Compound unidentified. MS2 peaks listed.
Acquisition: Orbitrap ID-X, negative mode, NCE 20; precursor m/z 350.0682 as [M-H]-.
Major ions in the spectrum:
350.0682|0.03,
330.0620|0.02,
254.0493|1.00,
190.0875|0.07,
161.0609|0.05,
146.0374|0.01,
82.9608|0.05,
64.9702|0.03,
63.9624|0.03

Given [M-H]-, one obtains M = 350.0682 + 1.0073 = 351.0755 Da.
51 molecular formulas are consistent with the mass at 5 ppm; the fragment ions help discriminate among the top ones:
C14H16F3NO4S +0.7 ppm, 100%
C8H20F2N5O2PS2 -2.7 ppm, 100%
C8H17F3N5O3PS +3.7 ppm, 100%
Candidate C14H16F3NO4S preferred (+0.7 ppm, RDBE 6); candidates such as C8H20F2N5O2PS2 achieve the same coverage only with more heteroatom kinds.
Breaking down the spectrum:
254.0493 C11H12NO4S-, loss of C3H3F3
190.0875 C11H12NO2-, loss of C3H3F3O2S
161.0609 C10H9O2-, loss of C4H6F3NO2S
64.9702 HO2S-, loss of C14H14F3NO2
63.9624 O2S-, loss of C14H15F3NO2
Fragments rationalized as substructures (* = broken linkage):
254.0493 *S(=O)(=O)NCC(OC)c1cc2ccccc2o1
190.0875 *NCC(OC)c1cc2ccccc2o1
161.0609 *C(OC)c1cc2ccccc2o1
ID: COC(CNS(=O)(=O)CCC(F)(F)F)c1cc2ccccc2o1  FORMULA: C14H16F3NO4S
